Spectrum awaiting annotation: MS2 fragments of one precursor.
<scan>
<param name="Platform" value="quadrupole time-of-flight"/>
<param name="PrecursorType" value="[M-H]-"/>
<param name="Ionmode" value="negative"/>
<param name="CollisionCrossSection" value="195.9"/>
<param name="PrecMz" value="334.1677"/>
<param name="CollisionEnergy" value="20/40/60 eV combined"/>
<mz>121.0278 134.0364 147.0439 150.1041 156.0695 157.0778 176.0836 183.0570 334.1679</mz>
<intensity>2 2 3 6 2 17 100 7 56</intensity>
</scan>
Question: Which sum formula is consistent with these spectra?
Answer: C19H21N5O
Question: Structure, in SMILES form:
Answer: O=C(Cc1ccc(-n2cccn2)cc1)Nc1cc(C2CCCC2)[nH]n1
Question: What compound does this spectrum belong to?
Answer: N-(5-cyclopentyl-1H-pyrazol-3-yl)-2-[4-(1H-pyrazol-1-yl)phenyl]acetamide
